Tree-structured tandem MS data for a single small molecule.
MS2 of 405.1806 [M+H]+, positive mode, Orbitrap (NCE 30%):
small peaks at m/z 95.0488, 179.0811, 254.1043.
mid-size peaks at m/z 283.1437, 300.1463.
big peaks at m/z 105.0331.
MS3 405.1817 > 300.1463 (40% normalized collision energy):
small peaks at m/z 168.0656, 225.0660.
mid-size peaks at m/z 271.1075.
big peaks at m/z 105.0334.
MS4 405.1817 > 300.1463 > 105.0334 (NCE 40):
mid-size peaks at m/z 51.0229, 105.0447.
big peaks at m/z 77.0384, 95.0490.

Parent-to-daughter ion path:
C24H25N2O4+ -(C7H5O)-> C17H20N2O3+ -(C10H15N2O2)-> C7H5O+
FORMULA	C24H24N2O4
SMILES	CCOc1cc(NC(=O)c2ccccc2)c(OCC)cc1NC(=O)c1ccccc1
